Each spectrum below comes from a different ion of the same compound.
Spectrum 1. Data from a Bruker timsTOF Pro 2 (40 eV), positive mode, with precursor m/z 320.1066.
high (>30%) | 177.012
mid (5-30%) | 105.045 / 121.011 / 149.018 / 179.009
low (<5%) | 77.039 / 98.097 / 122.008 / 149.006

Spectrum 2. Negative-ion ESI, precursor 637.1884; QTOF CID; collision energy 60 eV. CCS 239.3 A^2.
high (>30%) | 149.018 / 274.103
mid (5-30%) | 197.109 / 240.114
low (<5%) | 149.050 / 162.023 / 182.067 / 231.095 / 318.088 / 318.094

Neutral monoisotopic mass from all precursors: 319.0993 from 320.1066 as [M+H]+, 319.0978 from 637.1884 as [2M-H]-.
1. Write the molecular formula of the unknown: C15H17N3O3S
2. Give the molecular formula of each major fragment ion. from the [M+H]+ precursor, 177.012 C8H5N2OS+; 149.018 C7H5N2S+; 122.008 C6H4NS+
3. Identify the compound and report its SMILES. CC1CCN(C(=O)c2ccc(-c3cc[nH]n3)s2)C(C(=O)O)C1
